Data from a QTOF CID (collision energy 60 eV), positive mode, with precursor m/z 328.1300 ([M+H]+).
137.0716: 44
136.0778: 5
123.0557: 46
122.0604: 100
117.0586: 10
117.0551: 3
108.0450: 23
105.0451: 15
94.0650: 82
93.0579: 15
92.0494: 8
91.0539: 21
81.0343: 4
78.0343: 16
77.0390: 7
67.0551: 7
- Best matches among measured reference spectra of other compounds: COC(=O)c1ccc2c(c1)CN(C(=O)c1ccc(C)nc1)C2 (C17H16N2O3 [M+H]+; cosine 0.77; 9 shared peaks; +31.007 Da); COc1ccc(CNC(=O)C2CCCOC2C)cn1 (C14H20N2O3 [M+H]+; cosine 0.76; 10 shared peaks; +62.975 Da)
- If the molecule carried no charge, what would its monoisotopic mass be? 327.1219
- Formulas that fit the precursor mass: C20H16F3N (-2.3 ppm), C17H17N3O4 (+2.5 ppm), C14H21N3O4S (-7.8 ppm); 51 CHNOPSFCl formulas within 10 ppm
- Assigned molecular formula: C17H17N3O4
- Detected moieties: amide; methoxy; benzene ring; pyridine
- Identify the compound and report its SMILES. COc1ccc(CNC(=O)C(C)n2c(=O)oc3ccccc32)cn1
- Common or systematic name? N-[(6-methoxypyridin-3-yl)methyl]-2-(2-oxo-2,3-dihydro-1,3-benzoxazol-3-yl)propanamide
